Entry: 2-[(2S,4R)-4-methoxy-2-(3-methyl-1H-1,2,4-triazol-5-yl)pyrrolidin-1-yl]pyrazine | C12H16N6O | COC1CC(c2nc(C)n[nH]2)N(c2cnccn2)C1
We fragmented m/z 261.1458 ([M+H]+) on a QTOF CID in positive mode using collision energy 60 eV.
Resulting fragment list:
66.0341, 19 C4H4N+ / 78.0341, 54 C5H4N+ / 79.0291, 69 C4H3N2+ / 84.0551, 17 C3H6N3+ / 92.0496, 32 / 93.0448, 92 C5H5N2+ / 94.0402, 5 C4H4N3+ / 96.0557, 4 C4H6N3+ / 106.0525, 4 C6H6N2+ / 108.0557, 9 C5H6N3+ / 118.0525, 10 C7H6N2+ / 119.0606, 68 C7H7N2+ / 120.0559, 95 C6H6N3+ / 132.0568, 11 C7H6N3+ / 134.0715, 47 C7H8N3+ / 146.0717, 100 C8H8N3+
Ion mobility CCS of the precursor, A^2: 155.9
